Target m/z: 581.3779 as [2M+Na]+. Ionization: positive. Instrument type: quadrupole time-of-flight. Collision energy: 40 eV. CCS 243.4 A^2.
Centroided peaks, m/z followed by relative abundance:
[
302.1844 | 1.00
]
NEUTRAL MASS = 279.1947
FORMULA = C15H25N3O2
FRAGMENTS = 302.1844 C15H25N3NaO2+
